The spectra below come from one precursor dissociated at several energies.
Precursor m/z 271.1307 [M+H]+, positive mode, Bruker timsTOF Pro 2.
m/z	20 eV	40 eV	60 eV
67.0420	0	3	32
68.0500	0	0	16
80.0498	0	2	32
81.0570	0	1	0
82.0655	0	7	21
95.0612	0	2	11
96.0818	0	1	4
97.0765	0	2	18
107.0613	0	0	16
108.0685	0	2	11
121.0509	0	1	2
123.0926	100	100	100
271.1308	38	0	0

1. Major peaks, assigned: 123.0926 C7H11N2+, 108.0685 C6H8N2+, 107.0613 C6H7N2+, 97.0765 C5H9N2+, 95.0612 C5H7N2+, 80.0498 C5H6N+
2. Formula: C13H14N6O
3. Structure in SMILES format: Cc1n[nH]c(C)c1C(C)c1nc(-c2cnccn2)no1
